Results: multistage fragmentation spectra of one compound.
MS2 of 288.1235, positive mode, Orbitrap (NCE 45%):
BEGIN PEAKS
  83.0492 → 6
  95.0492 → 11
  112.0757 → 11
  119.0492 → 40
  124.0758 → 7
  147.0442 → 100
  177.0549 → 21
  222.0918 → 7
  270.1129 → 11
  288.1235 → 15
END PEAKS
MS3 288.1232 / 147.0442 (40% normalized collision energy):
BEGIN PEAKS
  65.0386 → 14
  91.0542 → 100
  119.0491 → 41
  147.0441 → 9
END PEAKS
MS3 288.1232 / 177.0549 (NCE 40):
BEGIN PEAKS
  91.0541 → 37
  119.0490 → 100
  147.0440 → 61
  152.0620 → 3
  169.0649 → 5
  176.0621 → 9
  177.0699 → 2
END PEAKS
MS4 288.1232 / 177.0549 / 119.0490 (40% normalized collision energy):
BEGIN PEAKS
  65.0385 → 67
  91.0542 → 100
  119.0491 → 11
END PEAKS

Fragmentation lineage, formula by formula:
C16H18NO4+, minus C7H11NO2 gives C9H7O2+
C16H18NO4+, minus C6H9NO gives C10H9O3+, minus C2H2O2 gives C8H7O+
Adduct: [M+H]+
Formula: C16H17NO4
Smiles: O1COc2cc3c(cc21)CN1CCC2=CC(O)C(O)C3C21
Name: lycorine
